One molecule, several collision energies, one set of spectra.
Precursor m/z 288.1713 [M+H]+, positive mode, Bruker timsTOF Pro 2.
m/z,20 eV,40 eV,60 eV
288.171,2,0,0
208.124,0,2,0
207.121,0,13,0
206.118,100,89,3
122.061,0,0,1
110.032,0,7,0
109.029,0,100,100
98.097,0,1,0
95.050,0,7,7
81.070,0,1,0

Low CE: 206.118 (C12H16NO2+) most intense. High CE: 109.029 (C6H5O2+) most intense.
{"fragments": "206.118 C12H16NO2+; 109.029 C6H5O2+", "formula": "C16H21N3O2", "smiles": "Cc1cnn(CC2CCCCN2C(=O)c2ccc(C)o2)c1"}
